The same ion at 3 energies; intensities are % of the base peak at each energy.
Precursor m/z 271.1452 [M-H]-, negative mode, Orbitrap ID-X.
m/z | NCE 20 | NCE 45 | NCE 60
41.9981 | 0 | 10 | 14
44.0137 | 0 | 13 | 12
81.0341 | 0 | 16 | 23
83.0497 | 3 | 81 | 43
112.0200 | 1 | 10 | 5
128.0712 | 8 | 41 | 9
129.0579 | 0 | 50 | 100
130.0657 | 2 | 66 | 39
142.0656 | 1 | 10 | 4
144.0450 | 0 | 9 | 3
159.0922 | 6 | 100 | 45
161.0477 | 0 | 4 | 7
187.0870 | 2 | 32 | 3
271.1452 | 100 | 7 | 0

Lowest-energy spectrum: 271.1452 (C16H19N2O2-) on top. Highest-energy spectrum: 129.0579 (C9H7N-) on top.
- Fragment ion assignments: 187.0870 C11H11N2O-, 159.0922 C10H11N2-, 142.0656 C10H8N-, 130.0657 C9H8N-, 129.0579 C9H7N-, 128.0712 C6H10NO2-, 83.0497 C5H7O-, 81.0341 C5H5O-
- Formula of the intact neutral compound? C16H20N2O2
- Best-matching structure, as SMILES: O=C(NCCc1ccc2[nH]ccc2c1)C1(O)CCCC1
